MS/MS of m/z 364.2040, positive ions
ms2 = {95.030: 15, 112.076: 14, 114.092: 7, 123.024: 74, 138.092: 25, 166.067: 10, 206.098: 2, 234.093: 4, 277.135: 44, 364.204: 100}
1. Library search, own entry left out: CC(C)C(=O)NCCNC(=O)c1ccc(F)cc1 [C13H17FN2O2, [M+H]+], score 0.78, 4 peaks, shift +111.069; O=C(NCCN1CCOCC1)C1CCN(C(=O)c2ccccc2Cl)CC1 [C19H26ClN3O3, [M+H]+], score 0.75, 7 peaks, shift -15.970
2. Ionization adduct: [M+H]+
3. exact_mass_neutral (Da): 363.1958
4. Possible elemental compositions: C19H26FN3O3 (+2.5 ppm), C9H27F2N9O2S (-2.5 ppm), C12H23F2N9O2 (+6.7 ppm), C16H30FN3O3S (-6.8 ppm), C18H34ClNO2S (-8.7 ppm); 42 CHNOPSFCl formulas within 10 ppm
5. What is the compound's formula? C19H26FN3O3
6. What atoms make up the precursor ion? C19H27FN3O3+
7. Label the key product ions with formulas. 277.135 C15H18FN2O2+, 234.093 C13H13FNO2+, 166.067 C9H9FNO+, 138.092 C8H12NO+, 123.024 C7H4FO+, 114.092 C6H12NO+, 112.076 C6H10NO+, 95.030 C6H4F+
8. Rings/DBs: 8
9. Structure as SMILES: O=C(NCCN1CCOCC1)C1CCCN(C(=O)c2ccc(F)cc2)C1
10. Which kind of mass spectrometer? Bruker timsTOF Pro 2
11. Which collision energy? stepped 20/40/60 eV
12. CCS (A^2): 179.1
